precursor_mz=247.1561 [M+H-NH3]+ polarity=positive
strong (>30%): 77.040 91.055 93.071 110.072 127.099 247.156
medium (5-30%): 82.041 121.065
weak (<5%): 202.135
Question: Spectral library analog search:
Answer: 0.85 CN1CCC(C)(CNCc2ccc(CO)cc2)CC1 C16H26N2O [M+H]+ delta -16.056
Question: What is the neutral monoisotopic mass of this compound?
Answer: 263.1746
Question: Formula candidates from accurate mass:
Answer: C13H21N5O (+2.9 ppm), C12H25NO5 (+8.0 ppm), C10H25N5OS (-9.9 ppm); 7 CHNOPSFCl formulas within 10 ppm
Question: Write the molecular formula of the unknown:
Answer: C13H21N5O
Question: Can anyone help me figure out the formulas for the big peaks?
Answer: 110.072 C5H8N3+, 93.071 C7H9+, 91.055 C7H7+
Question: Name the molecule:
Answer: rac-(1R,5R,6S)-6-amino-N-[(2-ethyl-2H-1,2,3-triazol-4-yl)methyl]bicyclo[3.2.0]heptane-3-carboxamide
Question: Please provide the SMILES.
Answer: CCn1ncc(CNC(=O)C2CC3CC(N)C3C2)n1
Question: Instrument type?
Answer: Bruker timsTOF Pro 2
Question: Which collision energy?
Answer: 20/40/60 eV combined
Question: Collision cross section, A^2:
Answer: 159.6
